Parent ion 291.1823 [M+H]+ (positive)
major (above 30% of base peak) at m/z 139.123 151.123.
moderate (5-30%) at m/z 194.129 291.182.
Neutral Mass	290.1743
Candidate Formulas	C8H22N10S (+0.2 ppm), C15H22N4O2 (+2.6 ppm), C8H19FN10O (+7.9 ppm), C12H26N4O2S (-9.0 ppm); 12 CHNOPSFCl formulas within 10 ppm
Formula	C15H22N4O2
Precursor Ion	C15H23N4O2+
Fragments	194.129 C10H16N3O+; 151.123 C9H15N2+; 139.123 C8H15N2+
Smiles	CCc1nn(C)c(CC)c1CNC(=O)NCc1ccco1
Instrument	Bruker timsTOF Pro 2
Collision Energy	20 eV
Ccs	172.3
